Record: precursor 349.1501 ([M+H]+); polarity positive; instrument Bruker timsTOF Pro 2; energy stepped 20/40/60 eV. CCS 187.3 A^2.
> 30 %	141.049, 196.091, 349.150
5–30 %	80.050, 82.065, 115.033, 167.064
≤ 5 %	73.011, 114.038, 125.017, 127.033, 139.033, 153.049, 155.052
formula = C17H21FN4OS
smiles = Cc1cnc(N2CCN(CCC(=O)Nc3ccccc3F)CC2)s1
